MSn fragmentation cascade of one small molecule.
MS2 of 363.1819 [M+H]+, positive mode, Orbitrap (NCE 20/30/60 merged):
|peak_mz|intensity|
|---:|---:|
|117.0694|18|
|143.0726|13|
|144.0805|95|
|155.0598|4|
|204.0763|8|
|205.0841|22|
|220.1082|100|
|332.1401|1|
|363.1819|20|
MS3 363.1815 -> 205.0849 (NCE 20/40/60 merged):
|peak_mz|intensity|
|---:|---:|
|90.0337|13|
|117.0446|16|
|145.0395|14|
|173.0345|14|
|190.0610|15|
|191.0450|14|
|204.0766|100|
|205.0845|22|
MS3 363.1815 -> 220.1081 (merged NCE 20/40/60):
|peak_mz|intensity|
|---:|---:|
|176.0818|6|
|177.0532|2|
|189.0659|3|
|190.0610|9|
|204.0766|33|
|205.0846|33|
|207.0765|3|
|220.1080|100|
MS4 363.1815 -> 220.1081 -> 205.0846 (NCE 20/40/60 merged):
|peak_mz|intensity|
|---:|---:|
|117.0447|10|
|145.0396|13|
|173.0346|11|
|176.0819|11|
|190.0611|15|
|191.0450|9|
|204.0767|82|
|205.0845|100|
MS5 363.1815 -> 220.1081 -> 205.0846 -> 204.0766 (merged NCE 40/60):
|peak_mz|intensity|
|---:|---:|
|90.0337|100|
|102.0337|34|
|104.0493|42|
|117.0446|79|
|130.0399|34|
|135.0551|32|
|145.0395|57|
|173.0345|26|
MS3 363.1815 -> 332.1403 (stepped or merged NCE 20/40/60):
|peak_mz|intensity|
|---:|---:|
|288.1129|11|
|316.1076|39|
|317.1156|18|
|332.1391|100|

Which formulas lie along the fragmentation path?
C21H23N4O2+ -(C11H12N)-> C10H11N3O2+
C21H23N4O2+ -(C10H9N)-> C11H14N3O2+ -(CH3)-> C10H11N3O2+ -(H)-> C10H10N3O2+
C21H23N4O2+ -(CH5N)-> C20H18N3O2+
Best-fit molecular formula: C21H22N4O2. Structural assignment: Cc1noc2nc(C(C)C)cc(C(=O)NCCc3c[nH]c4ccccc34)c12.
